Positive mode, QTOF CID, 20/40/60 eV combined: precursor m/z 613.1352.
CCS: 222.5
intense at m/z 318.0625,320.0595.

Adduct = [2M+Na]+
Neutral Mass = 295.0724
Formula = C13H14ClN3O3
